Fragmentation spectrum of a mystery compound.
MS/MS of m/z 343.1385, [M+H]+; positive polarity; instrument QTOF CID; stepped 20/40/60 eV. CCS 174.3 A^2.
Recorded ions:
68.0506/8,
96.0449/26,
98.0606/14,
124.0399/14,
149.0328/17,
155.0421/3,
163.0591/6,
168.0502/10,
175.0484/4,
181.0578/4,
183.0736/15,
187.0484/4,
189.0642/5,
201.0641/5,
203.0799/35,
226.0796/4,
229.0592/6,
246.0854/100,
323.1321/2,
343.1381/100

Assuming [M+H]+, subtracting the adduct gives 343.1385 - 1.0073 = 342.1312 Da for the neutral.
68 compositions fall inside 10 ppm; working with C15H17F3N4O2 (+2.5 ppm; RDBE 8).
Fragment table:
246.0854 C10H11F3N3O+, loss of C5H7NO
203.0799 C9H10F3N2+, loss of C6H8N2O2
149.0328 C5H4F3N2+, loss of C10H14N2O2
124.0399 C6H6NO2+, loss of C9H12F3N3
98.0606 C5H8NO+, loss of C10H10F3N3O
96.0449 C5H6NO+, loss of C10H12F3N3O
68.0506 C4H6N+, loss of C11H12F3N3O2
What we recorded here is 1-(2,4-dimethyl-1,3-oxazole-5-carbonyl)-3-[5-(trifluoromethyl)-1H-imidazol-2-yl]piperidine, with formula C15H17F3N4O2 and SMILES Cc1nc(C)c(C(=O)N2CCCC(c3ncc(C(F)(F)F)[nH]3)C2)o1.
A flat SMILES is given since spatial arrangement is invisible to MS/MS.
